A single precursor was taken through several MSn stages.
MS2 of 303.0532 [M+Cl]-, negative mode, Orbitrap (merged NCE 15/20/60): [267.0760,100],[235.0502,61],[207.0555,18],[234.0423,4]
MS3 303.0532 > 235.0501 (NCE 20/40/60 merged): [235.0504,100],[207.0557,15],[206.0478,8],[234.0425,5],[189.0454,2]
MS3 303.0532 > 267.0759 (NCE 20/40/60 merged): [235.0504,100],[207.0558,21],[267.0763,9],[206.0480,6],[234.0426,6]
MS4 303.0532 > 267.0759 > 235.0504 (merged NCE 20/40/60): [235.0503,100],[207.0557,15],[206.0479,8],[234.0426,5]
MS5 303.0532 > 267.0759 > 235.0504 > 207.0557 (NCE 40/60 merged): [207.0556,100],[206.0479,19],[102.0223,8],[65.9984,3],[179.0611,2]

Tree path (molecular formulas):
C15H12ClN2O3- -(CH5ClO)-> C14H7N2O2-
C15H12ClN2O3- -(ClH)-> C15H11N2O3- -(CH4O)-> C14H7N2O2- -(CO)-> C13H7N2O-
Question: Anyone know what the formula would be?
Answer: C15H12N2O3
Question: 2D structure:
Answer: COC(=O)c1[nH]c(=O)c2ccccc2c1-c1ccc[nH]1
